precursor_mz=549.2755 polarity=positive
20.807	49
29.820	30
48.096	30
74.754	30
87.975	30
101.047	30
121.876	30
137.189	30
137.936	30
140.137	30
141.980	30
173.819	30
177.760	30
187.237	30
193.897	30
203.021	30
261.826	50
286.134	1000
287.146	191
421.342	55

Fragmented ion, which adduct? [2M+Na]+. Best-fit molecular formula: C14H18FN3O. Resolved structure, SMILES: CCC(C)(O)Cc1cn(-c2c(C)cccc2F)nn1. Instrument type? Bruker timsTOF Pro 2. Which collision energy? 60 eV. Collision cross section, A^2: 231.9.
